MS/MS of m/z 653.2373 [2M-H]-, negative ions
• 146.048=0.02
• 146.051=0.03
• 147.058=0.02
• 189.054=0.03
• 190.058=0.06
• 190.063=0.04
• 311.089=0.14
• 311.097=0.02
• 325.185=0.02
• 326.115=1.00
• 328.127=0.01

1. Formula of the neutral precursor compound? C17H17N3O4
2. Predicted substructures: amide; phenol; methoxy; benzene ring; imidazole
3. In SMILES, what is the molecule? COc1ccc(CNC(=O)c2ccc3c(c2)[nH]c(=O)n3C)cc1O
4. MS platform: Bruker timsTOF Pro 2
5. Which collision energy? 20/40/60 eV combined
6. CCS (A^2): 258.4
